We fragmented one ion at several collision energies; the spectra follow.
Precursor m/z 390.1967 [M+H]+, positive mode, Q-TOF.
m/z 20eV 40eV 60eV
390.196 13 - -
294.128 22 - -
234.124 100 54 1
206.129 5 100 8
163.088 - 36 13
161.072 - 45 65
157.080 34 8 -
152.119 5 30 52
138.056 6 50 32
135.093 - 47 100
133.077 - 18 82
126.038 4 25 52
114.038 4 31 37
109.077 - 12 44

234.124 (C12H16N3O2+) rules the low-energy spectrum, and 135.093 (C8H11N2+) rules the high-energy one.
{"formula": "C19H27N5O2S", "smiles": "CCN1C(=O)CC(C(=O)N(C)CCc2ncc(C)s2)C1c1cnn(C)c1C"}
